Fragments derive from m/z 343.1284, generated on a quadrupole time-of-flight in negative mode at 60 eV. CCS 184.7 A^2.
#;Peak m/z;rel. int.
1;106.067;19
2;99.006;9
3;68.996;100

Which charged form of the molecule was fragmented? [M-H]-. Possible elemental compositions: C16H19F3N2O3 (+2.6 ppm), C9H22F2N8S2 (-5.9 ppm), C11H26ClN4O4P (-6.8 ppm); 72 CHNOPSFCl formulas within 10 ppm. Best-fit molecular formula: C16H19F3N2O3. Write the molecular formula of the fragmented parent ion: C16H18F3N2O3-. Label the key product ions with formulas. 106.067 C7H8N-, 99.006 C2H2F3O-, 68.996 CF3-. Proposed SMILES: CN1C(=O)CCCC1C(=O)Nc1ccc(COCC(F)(F)F)cc1.
